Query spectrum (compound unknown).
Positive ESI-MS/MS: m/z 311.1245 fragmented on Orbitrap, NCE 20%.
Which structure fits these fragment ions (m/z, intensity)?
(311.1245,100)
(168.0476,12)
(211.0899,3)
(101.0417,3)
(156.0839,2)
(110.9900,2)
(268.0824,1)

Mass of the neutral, [M+H]+ basis: 311.1245 - 1.0073 = 310.1172 Da
Candidates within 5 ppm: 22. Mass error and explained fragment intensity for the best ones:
C15H22N2OS2 -0.4 ppm, 100%
C14H24ClFO2S +0.9 ppm, 28%
C12H20F2N2O3S +3.1 ppm, 94%
C17H23ClOS +4.5 ppm, 21%
Fragment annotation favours C15H22N2OS2, with a -0.4 ppm error and RDBE of 6.
Here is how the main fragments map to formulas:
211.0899 C10H15N2OS+, loss of C5H8S
168.0476 C8H10NOS+, loss of C7H13NS
101.0417 C5H9S+, loss of C10H14N2OS
Likely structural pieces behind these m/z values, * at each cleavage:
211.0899 *N1CCCN(C(=O)c2cccs2)CC1
101.0417 *C1CCSCC1
Output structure O=C(c1cccs1)N1CCCN(C2CCSCC2)CC1, formula C15H22N2OS2.
